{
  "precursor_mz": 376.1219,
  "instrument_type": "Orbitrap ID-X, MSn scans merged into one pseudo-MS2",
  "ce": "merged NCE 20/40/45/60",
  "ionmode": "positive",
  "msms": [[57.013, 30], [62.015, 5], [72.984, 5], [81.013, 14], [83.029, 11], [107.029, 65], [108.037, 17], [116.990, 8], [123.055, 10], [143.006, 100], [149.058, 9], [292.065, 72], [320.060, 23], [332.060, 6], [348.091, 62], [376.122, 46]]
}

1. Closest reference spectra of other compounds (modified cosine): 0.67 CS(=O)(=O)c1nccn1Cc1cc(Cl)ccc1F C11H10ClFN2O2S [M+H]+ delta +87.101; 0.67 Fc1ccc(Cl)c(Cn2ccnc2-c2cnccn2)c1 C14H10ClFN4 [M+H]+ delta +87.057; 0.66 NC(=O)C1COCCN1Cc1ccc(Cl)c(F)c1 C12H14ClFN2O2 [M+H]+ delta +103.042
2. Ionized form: [M+H]+
3. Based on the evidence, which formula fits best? C19H19ClFN3O2
4. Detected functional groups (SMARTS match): benzene ring; pyrimidine; aryl fluoride; aryl chloride
5. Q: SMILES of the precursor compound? Clc1cccc(F)c1CNc1ncnc2cc(OCC)c(OCC)cc12
